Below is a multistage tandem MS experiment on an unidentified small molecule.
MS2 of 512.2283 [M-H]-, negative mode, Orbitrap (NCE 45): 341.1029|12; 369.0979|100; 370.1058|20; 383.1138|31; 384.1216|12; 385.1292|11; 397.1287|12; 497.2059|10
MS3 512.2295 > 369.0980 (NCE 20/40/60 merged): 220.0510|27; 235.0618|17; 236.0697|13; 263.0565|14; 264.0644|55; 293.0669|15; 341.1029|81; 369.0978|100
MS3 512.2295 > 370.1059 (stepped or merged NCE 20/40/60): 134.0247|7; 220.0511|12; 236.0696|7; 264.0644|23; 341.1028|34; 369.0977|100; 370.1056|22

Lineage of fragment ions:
C29H30N5O4- -(C8H17NO)-> C21H13N4O3-
Q: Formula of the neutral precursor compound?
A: C29H31N5O4
Q: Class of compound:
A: Benzene and substituted derivatives / Anilides
Q: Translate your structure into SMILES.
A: O(C)c1cc2c(Nc3ccc(NC(=O)c4ccccc4)cc3)ncnc2cc1OCCCN1CCOCC1
